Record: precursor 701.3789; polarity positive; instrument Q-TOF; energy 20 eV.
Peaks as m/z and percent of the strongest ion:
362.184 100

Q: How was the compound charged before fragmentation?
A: [2M+Na]+
Q: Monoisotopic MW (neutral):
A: 339.1947
Q: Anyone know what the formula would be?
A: C20H25N3O2
